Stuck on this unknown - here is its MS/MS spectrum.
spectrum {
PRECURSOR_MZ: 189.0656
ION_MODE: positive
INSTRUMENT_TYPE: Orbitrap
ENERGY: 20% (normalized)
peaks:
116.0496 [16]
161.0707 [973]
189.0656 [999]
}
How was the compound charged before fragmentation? [M+H]+. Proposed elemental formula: C10H8N2O2. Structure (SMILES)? Nc1cc(C(=O)O)nc2ccccc12.
